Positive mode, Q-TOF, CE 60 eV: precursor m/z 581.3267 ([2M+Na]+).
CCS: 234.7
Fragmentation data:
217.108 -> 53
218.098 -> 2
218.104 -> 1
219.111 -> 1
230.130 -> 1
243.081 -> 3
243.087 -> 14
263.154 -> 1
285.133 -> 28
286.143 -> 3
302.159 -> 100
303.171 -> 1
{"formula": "C13H21N5O2", "smiles": "CC(C)NC(=O)N1CCCC(c2cc(C(N)=O)[nH]n2)C1"}
